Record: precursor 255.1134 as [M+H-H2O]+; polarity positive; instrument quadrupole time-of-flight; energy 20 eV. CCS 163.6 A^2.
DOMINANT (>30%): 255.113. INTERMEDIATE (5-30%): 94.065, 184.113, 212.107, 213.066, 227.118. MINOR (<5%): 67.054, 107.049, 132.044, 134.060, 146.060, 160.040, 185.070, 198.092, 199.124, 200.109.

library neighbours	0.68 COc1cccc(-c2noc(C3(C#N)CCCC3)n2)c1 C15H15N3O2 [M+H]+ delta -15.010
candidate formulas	C15H16N2O3 (+2.2 ppm), C9H17N6O2P (+6.0 ppm), C15H19ClF2 (+8.6 ppm), C10H22F2N2S2 (-9.4 ppm); 27 CHNOPSFCl formulas within 10 ppm
formula	C15H16N2O3
fragments	227.118 C14H15N2O+; 213.066 C12H9N2O2+; 212.107 C14H14NO+; 184.113 C13H14N+; 160.040 C9H6NO2+; 146.060 C9H8NO+; 107.049 C7H7O+; 94.065 C6H8N+
rdbe	9
smiles	Cc1ccc(NC(=O)C2(C#N)CCCC2)cc1C(=O)O
